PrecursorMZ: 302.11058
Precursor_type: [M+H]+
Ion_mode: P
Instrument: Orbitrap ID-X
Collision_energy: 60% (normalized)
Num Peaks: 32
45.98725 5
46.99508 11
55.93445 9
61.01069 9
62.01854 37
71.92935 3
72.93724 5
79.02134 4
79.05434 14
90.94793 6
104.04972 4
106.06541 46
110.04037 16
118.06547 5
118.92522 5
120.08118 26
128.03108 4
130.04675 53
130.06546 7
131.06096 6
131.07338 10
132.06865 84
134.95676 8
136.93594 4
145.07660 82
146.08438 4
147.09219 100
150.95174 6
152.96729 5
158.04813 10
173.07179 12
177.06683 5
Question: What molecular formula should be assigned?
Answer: C16H13F2N3O
Question: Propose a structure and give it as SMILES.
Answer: c1cc(NC(=O)Nc2cn(C)c3ccccc23)cc(F)c1F
